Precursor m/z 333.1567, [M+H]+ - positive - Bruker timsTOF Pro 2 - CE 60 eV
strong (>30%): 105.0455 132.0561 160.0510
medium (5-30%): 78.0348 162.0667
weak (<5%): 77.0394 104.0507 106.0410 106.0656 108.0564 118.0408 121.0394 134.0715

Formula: C16H20N4O4
Smiles: Cc1nc2c(cnn2C(C)C)cc1C(=O)N1CCOC(C(=O)O)C1
